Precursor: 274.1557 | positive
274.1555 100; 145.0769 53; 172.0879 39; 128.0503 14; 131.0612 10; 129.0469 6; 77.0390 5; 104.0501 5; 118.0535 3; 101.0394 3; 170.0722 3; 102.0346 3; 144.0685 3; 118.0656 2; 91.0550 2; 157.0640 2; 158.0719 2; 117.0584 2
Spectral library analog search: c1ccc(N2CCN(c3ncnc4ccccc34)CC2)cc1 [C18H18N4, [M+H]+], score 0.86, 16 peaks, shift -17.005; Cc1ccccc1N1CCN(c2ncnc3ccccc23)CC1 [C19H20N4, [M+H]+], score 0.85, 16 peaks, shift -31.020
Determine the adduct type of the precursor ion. [M+H]+
Molecular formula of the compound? C15H19N3O2
Degree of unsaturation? 8
Enter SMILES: COCCC1COCCN1c1ncnc2ccccc12
MS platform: Bruker timsTOF Pro 2
CE: 20/40/60 eV combined
CCS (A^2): 158.7
